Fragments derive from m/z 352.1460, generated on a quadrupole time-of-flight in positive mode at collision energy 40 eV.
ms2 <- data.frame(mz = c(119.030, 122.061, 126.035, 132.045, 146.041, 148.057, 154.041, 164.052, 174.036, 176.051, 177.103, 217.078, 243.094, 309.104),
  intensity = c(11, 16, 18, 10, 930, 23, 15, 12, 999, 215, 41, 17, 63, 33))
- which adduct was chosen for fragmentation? [M+H]+
- Monoisotopic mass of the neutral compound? 351.1383
- Possible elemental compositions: C20H18FN3O2 (+1.2 ppm), C10H24F3N5OS2 (+3.7 ppm), C10H25ClF2N5O2P (-4.3 ppm), C16H14FN9 (+8.8 ppm); 65 CHNOPSFCl formulas within 10 ppm
- Give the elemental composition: C20H18FN3O2
- Connectivity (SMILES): O=C(c1cnc2ccc(F)cc2c1)N1CCN(c2ccccc2O)CC1
